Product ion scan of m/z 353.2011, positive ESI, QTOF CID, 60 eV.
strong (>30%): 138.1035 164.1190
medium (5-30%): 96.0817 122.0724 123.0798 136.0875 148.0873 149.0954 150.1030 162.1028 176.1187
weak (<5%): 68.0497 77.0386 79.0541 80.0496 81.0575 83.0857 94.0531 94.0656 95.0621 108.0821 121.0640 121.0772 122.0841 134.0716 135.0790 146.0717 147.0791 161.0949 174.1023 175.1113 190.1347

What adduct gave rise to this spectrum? [M+H]+. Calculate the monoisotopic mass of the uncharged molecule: 352.1933. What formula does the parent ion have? C17H29N4O2S+. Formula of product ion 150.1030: C8H12N3+. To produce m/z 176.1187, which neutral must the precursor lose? C7H15NO2S. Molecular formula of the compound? C17H28N4O2S. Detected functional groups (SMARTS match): aniline nitrogen, sulfonamide, piperazine, pyrimidine. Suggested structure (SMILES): CC(C)c1ccnc(N2CCN(S(=O)(=O)CC3CCCC3)CC2)n1.
